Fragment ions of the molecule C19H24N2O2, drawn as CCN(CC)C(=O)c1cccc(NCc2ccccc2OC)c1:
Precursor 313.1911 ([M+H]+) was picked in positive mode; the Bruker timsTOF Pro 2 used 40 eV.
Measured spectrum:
abundant (30-100%): m/z 91.0546,121.0652
less abundant (5-30%): m/z 93.0703,106.0657,240.1029
low abundance (0-5%): m/z 72.0444,77.0390,134.0605,177.1028,180.0805,181.0880,185.0962,195.0816,197.0836,205.1347,212.1075
CCS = 174.8
